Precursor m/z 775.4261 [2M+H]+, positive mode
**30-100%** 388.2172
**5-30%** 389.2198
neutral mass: 387.2093
formula: C20H29N5OS
instrument: Bruker timsTOF Pro 2
collision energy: stepped 20/40/60 eV
ccs: 290.1
